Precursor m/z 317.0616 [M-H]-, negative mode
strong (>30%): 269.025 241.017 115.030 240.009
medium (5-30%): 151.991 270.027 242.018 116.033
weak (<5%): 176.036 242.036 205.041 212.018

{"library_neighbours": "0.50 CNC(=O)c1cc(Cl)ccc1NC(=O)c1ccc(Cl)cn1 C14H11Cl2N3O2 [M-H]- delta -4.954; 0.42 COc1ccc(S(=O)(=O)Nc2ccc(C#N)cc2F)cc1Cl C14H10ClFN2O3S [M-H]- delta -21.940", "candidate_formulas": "C15H12ClFN4O (+1.6 ppm), C10H17F2O7P (+2.8 ppm), C7H19ClN6O2S2 (-3.4 ppm), C15H15ClN4S (-5.4 ppm); 79 CHNOPSFCl formulas within 10 ppm", "formula": "C15H12ClFN4O", "fragments": "269.025 C13H6ClN4O-, 151.991 C7H3ClNO-, 115.030 C7H3N2-", "smiles": "CCn1nnc2cc(C(=O)Nc3cccc(Cl)c3F)ccc21", "instrument": "Bruker timsTOF Pro 2", "collision_energy": "40 eV", "ccs": "174.5"}
